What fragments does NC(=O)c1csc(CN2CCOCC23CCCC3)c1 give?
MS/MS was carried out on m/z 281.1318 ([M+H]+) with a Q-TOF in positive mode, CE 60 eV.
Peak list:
m/e, Abund, Ion
68.980, 8, 
78.035, 3, C5H4N+
79.042, 2, C5H5N+
85.011, 38, C4H5S+
94.996, 20, C5H3S+
97.011, 17, C5H5S+
112.022, 7, C5H6NS+
113.006, 100, C5H5OS+
122.991, 5, C6H3OS+
140.017, 20, C6H6NOS+
